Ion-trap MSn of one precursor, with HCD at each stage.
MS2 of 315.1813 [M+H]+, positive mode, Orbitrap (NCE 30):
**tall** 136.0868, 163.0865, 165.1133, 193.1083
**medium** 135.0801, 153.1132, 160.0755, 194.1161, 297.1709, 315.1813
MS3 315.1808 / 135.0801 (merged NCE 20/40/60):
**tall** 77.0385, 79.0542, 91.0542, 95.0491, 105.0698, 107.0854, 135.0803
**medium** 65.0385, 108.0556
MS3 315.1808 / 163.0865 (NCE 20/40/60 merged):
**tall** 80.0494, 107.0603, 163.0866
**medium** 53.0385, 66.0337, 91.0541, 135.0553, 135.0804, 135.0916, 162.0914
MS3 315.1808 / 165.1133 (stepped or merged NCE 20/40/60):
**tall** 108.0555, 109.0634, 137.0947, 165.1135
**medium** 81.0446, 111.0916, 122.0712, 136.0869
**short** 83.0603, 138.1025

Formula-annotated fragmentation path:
C17H23N4O2+, minus C8H12N4O gives C9H11O+
C17H23N4O2+, minus C8H12N2O gives C9H11N2O+
C17H23N4O2+, minus C9H10O2 gives C8H13N4+
Formula	C17H22N4O2
Smiles	CCn1cc(C=NNC(=O)COc2cccc(C)c2C)c(C)n1
